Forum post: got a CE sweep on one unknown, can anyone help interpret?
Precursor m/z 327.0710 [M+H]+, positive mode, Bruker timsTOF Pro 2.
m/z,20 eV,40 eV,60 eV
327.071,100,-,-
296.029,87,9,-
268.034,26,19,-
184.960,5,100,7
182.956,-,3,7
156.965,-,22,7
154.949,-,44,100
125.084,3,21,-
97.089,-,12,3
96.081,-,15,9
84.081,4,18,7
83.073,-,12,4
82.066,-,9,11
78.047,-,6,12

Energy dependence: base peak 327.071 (C14H20BrN2O2+) at low CE -> 154.949 (C6H4Br+) at high CE.
fragments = 296.029 C13H15BrNO2+, 268.034 C12H15BrNO+, 184.960 C7H6BrO+, 156.965 C6H6Br+, 154.949 C6H4Br+, 125.084 C7H11NO+, 97.089 C6H11N+, 96.081 C6H10N+
formula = C14H19BrN2O2
smiles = CNC1CCCN(C(=O)COc2cccc(Br)c2)C1
